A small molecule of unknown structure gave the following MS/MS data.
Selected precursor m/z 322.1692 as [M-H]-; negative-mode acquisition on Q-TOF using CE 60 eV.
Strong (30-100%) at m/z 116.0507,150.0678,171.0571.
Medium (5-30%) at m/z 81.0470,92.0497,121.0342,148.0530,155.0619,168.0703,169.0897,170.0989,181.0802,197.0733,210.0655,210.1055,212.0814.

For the [M-H]- case the neutral comes to 322.1692 + 1.0073 = 323.1765 Da.
23 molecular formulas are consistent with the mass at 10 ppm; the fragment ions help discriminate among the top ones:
C17H26ClN3O +0.1 ppm, 61%
C16H26N3O2P +0.7 ppm, 84%
C15H22FN5O2 +2.2 ppm, 92%
C15H25N5OS -4.7 ppm, 81%
C18H21N5O +5.8 ppm, 94%
Looks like C18H21N5O is the answer: fragments fit, +5.8 ppm, RDBE 11.
Explained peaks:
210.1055 C13H12N3-, loss of C5H8N2O
197.0733 C12H9N2O-, loss of C6H11N3
170.0989 C12H12N-, loss of C6H8N4O
168.0703 C11H8N2-, loss of C7H12N3O
155.0619 C10H7N2-, loss of C8H13N3O
150.0678 C7H8N3O-, loss of C11H12N2
148.0530 C7H6N3O-, loss of C11H14N2
92.0497 C6H6N-, loss of C12H14N4O
81.0470 C4H5N2-, loss of C14H15N3O
Fragment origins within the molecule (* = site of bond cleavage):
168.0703 *Cc1c(*)cnn1-c1cccc(C)c1
155.0619 *c1cnn(-c2cccc(C)c2)c1*
150.0678 *C(=O)Nc1cnn(*)c1CCC
148.0530 *C(=O)Nc1cnn(*)c1CCC
Compound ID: 1-methyl-N-[1-(3-methylphenyl)-5-propyl-1H-pyrazol-4-yl]-1H-pyrazole-5-carboxamide; molecular formula C18H21N5O; SMILES CCCc1c(NC(=O)c2ccnn2C)cnn1-c1cccc(C)c1
